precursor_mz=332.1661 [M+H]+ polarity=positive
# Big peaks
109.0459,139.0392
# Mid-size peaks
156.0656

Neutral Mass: 331.1584
Candidate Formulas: C19H22FNO3 (+1.4 ppm), C13H27ClFNO5 (+8.0 ppm), C14H28F3NS2 (-8.2 ppm), C17H21F4NO (+8.7 ppm); 40 CHNOPSFCl formulas within 10 ppm
Formula: C19H22FNO3
Fragments: 156.0656 C7H10NO3+; 139.0392 C7H7O3+; 109.0459 C7H6F+
Smiles: Cc1oc(C(=O)NC2CCC(c3ccc(F)cc3)CC2)cc1CO
Instrument: Bruker timsTOF Pro 2
Collision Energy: 40 eV
Ccs: 284.4
